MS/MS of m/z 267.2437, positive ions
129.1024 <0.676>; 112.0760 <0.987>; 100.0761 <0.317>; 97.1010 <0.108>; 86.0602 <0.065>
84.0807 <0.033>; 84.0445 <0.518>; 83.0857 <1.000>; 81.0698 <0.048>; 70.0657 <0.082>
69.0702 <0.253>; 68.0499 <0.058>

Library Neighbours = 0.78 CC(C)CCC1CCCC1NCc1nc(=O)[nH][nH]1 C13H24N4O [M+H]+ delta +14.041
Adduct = [M+H]+
Formula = C16H30N2O
Smiles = CC1(C)CC(NCCC2CCC(=O)N2)CC(C)(C)C1
Instrument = Bruker timsTOF Pro 2
Collision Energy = 40 eV
Ccs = 170.7
